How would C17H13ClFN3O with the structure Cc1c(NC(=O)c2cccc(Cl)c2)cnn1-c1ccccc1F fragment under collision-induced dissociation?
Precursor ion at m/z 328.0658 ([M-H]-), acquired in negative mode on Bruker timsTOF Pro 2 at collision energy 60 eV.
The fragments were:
100.0188;41, 120.0244;100, 141.0460;32, 147.0354;8, 162.0607;6, 172.0461;6,
173.0505;11, 175.0316;45
CCS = 179.9
